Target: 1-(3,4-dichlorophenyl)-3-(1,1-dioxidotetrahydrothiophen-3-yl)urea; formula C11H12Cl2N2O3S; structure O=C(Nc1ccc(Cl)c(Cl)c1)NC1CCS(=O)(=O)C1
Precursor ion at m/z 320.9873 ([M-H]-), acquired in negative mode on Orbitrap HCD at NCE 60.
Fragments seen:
- minor [below 5%]: 146.9602
- intermediate [5-30%]: 63.9618 [O2S-]	123.9952
- dominant [above 30% of base peak]: 41.9980 [CNO-]	159.9717
